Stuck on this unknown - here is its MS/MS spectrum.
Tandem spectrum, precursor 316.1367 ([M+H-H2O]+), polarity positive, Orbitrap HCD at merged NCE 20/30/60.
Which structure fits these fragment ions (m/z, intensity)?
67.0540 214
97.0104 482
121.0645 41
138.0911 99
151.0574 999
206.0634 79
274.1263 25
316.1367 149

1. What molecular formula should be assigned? C18H23NO3S
2. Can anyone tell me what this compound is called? N-(2-(2,5-dimethylfuran-3-yl)-2-hydroxyethyl)-1-(thiophen-2-yl)cyclopentane-1-carboxamide
3. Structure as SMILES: Cc1cc(C(O)CNC(=O)C2(c3cccs3)CCCC2)c(C)o1
